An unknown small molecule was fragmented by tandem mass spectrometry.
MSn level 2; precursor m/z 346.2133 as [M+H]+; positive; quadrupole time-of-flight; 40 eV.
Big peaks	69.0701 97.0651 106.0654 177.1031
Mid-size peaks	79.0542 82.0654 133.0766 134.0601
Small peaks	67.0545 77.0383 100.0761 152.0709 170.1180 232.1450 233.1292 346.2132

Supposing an [M+H]+ ion, M works out to 346.2133 - 1.0073 = 345.2060 Da.
Neutral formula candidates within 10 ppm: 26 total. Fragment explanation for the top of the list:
C12H27N9OS +0.3 ppm, 99%
C19H27N3O3 +2.3 ppm, 100%
C13H28N7O2P +5.3 ppm, 98%
C12H24FN9O2 +6.7 ppm, 100%
Parsimony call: C19H27N3O3 (+2.3 ppm, RDBE 8) beats C12H24FN9O2, which covers the fragments equally but needs more heteroatom kinds.
Fragments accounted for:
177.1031 C10H13N2O+, loss of C9H15NO2
133.0766 C8H9N2+, loss of C11H19NO3
106.0654 C7H8N+, loss of C12H20N2O3
97.0651 C6H9O+, loss of C13H19N3O2
69.0701 C5H9+, loss of C14H19N3O3
Structural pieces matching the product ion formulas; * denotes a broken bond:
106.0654 *c1cccc(CC)n1
97.0651 *C(=O)C1(CC)CC1
69.0701 *C1(CC)CC1
Solution: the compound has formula C19H27N3O3 and SMILES CCc1cccc(C(=O)N2CCOC(CNC(=O)C3(CC)CC3)C2)n1.
